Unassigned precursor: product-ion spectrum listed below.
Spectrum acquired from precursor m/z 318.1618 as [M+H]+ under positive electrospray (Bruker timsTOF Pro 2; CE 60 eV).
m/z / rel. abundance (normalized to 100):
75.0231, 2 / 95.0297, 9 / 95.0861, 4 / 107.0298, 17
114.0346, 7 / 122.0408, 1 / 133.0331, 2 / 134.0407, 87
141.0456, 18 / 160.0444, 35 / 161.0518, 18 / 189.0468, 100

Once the [M+H]+ adduct is accounted for, M = 318.1618 - 1.0073 = 317.1545 Da.
Note: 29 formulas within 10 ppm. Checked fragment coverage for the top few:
C18H24NO2P +0.2 ppm, 55%
C17H20FN3O2 +1.8 ppm, 100%
C10H17F2N9O +6.7 ppm, 52%
C12H23N5O3S +7.5 ppm, 83%
C12H18F3N7 -9.6 ppm, 52%
No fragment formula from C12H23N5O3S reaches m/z 95.0297, yet C17H20FN3O2 explains it as C6H4F+.
Fragment-based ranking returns C17H20FN3O2; error = +1.8 ppm, RDBE = 9.
With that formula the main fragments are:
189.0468 C10H6FN2O+, loss of C7H15NO
161.0518 C9H6FN2+, loss of C8H15NO2
160.0444 C9H5FN2+, loss of C8H16NO2
95.0861 C7H11+, loss of C10H10FN3O2
95.0297 C6H4F+, loss of C11H17N3O2
Portions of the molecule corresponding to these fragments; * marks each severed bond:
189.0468 *C(=O)c1ccn(-c2ccc(F)cc2)n1
161.0518 *c1ccn(-c2ccc(F)cc2)n1
160.0444 *c1ccn(-c2ccc(F)cc2)n1
95.0861 *CC1CCC(*)CC1
Best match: O=C(NC1CCC(CO)CC1)c1ccn(-c2ccc(F)cc2)n1 [C17H20FN3O2]
